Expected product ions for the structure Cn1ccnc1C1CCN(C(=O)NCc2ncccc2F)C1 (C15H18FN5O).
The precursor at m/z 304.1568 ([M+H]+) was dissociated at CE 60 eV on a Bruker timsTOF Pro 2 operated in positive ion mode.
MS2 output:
81.0453 73
83.0297 232
83.0611 85 C4H7N2+
90.0343 97 C6H4N+
95.0609 331 C5H7N2+
96.0683 152
107.0608 177 C6H7N2+
109.0765 116 C6H9N2+
110.0406 999 C6H5FN+
119.0611 166
120.0688 294
121.0765 220 C7H9N2+
123.0924 761
133.0765 337 C8H9N2+
135.0926 304
152.1188 55
